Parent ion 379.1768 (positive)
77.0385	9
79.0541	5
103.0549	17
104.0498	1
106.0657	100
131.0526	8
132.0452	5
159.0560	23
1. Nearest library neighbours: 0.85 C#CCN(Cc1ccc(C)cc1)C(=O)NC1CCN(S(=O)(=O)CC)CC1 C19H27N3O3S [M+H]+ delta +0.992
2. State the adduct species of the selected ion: [M+H]+
3. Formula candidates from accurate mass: C21H22N4O3 (+0.9 ppm), C18H29ClF2N2S (-3.4 ppm), C19H32Cl2O3 (-8.8 ppm); 86 CHNOPSFCl formulas within 10 ppm
4. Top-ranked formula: C21H22N4O3
5. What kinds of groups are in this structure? amide, tertiary amine, benzene ring, morpholine
6. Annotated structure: O=C(Cc1n[nH]c(=O)c2ccccc12)Nc1ccc(CN2CCOCC2)cc1
7. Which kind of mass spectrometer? Bruker timsTOF Pro 2
8. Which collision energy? 60 eV
9. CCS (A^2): 179.0
